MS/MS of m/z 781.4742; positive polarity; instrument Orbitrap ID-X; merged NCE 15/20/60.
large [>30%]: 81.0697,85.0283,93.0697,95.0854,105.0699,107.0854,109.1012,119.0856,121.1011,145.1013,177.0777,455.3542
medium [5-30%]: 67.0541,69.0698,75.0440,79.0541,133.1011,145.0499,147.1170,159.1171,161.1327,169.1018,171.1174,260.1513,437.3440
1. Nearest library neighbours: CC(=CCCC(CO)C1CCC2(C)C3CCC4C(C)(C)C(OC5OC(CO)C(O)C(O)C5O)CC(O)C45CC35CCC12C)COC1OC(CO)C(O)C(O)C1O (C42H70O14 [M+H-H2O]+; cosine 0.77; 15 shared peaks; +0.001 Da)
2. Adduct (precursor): [M+H]+
3. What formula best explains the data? C42H68O13
4. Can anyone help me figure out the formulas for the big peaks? 455.3542 C30H47O3+; 145.1013 C11H13+; 119.0856 C9H11+; 109.1012 C8H13+; 107.0854 C8H11+; 95.0854 C7H11+; 85.0283 C4H5O2+; 81.0697 C6H9+
5. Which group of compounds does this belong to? Terpene glycosides
6. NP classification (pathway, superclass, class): Terpenoids / Triterpenoids
7. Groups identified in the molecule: alcohol, glycoside
8. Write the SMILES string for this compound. CC1OC(OC2CCC3(C)C(CCC4(C)C3C=CC35OCC6(CCC(C)(C)CC63)C(O)CC45C)C2(C)CO)C(O)C(OC2OC(CO)C(O)C(O)C2O)C1O
9. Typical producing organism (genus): Bupleurum
